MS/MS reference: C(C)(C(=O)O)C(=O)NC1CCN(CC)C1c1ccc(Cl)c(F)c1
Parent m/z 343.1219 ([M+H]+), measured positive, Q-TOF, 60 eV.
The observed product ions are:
```text
133.0451 ... 559 "C9H6F+"
134.0528 ... 924 "C9H7F+"
137.0634 ... 421 "C8H8FN+"
143.0061 ... 468 "C7H5ClF+"
146.0529 ... 999 "C10H7F+"
161.0637 ... 405 "C10H8FN+"
162.0707 ... 442 "C10H9FN+"
163.0796 ... 384 "C10H10FN+"
176.0871 ... 481 "C11H11FN+"
196.0328 ... 313 "C10H8ClFN+"
198.0480 ... 260 "C10H10ClFN+"
```
Ion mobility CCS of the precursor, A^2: 180.5
